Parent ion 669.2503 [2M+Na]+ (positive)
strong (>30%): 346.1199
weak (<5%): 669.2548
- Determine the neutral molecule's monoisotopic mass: 323.1304
- What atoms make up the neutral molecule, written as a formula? C15H21N3O3S
- Unsaturation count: 7
- Instrument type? Bruker timsTOF Pro 2
- CE: 20 eV
- Collision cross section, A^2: 273.2
